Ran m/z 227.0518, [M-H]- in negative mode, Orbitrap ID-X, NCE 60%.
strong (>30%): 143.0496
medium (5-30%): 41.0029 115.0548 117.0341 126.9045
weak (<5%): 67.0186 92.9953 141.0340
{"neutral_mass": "228.0598", "fragments": "143.0496 C10H7O-; 141.0340 C10H5O-; 117.0341 C8H5O-; 115.0548 C9H7-; 41.0029 C2HO-", "formula": "C11H10F2O3", "groups": "carboxylic acid; benzene ring", "smiles": "c12ccccc1CC(C(=O)O)C(C(F)F)O2"}
